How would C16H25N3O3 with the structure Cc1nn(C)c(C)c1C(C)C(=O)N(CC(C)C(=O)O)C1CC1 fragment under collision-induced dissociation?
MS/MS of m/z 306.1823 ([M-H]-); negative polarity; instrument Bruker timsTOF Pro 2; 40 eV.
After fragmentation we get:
73.029 5 C3H5O2-
82.029 8 C4H4NO-
87.046 5 C4H7O2-
114.057 16 C5H8NO2-
122.061 3 C7H8NO-
142.088 100 C7H12NO2-
148.063 3 C8H8N2O-
163.088 22 C9H11N2O-
220.146 43 C12H18N3O-
Collision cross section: 175.7
